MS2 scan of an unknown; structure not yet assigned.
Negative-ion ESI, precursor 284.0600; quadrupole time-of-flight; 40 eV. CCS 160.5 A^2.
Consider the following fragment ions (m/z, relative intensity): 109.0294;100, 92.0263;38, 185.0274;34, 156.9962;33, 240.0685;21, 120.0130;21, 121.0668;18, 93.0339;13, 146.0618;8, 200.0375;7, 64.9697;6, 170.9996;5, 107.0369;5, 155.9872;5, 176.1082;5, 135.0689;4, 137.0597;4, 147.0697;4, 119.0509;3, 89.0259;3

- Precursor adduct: [M-H]-
- what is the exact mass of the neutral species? 285.0671
- Precursor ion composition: C12H14NO5S-
- Fragment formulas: 240.0685 C11H14NO3S-; 200.0375 C8H10NO3S-; 185.0274 C8H9O3S-; 156.9962 C6H5O3S-; 121.0668 C8H9O-; 120.0130 C3H6NO2S-; 93.0339 C6H5O-; 92.0263 C6H4O-
- What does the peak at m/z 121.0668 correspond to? C8H9O-
- Which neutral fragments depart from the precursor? CO2 (carbon dioxide) to 240.0685
- From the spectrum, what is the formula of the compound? C12H15NO5S
- DBE: 6
- What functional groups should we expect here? carboxylic acid; sulfonamide; benzene ring
- Give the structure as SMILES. CCOc1cccc(S(=O)(=O)N2CC(C(=O)O)C2)c1
